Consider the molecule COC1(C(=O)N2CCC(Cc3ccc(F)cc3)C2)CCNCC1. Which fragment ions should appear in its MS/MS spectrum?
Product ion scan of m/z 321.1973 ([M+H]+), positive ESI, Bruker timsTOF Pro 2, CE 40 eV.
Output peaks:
180.1193 100
260.1455 74
192.1195 60
85.0654 48
149.0772 46
151.1001 40
110.0607 37
114.0920 26
150.0896 15
109.0456 15
82.0656 7
163.0927 7
135.0611 5
83.0497 4
83.0734 4
Collision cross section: 177.0
